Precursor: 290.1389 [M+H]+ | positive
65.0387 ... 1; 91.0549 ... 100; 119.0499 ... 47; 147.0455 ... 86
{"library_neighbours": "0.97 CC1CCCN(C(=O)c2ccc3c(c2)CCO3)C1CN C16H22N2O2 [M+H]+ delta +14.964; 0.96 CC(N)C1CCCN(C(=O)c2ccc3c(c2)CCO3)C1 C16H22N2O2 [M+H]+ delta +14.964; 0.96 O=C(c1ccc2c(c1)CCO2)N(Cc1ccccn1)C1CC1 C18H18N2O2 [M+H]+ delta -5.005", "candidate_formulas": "C7H21FN5O4P (+0.4 ppm), C16H19NO4 (+0.7 ppm), C9H19N7O2S (-1.6 ppm), C11H20ClN5O2 (+3.7 ppm), C17H15N5 (-3.9 ppm); 21 CHNOPSFCl formulas within 10 ppm", "formula": "C16H19NO4", "precursor_ion": "C16H20NO4+", "fragments": "147.0455 C9H7O2+, 119.0499 C8H7O+, 91.0549 C7H7+", "smiles": "CC(CN(C(=O)c1ccc2c(c1)CCO2)C1CC1)C(=O)O", "instrument": "Bruker timsTOF Pro 2", "collision_energy": "60 eV", "ccs": "165.3"}
